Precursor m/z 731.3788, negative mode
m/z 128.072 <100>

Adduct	[2M-H]-
Neutral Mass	366.1943
Formula	C22H26N2O3
Precursor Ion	C44H51N4O6-
Fragments	128.072 C6H10NO2-
Groups	carboxylic acid; urea; benzene ring; piperidine
Smiles	O=C(O)C1CCN(C(=O)NCCC(c2ccccc2)c2ccccc2)CC1
Name	1-[(3,3-diphenylpropyl)carbamoyl]piperidine-4-carboxylic acid
Instrument	Bruker timsTOF Pro 2
Collision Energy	60 eV
Ccs	272.1
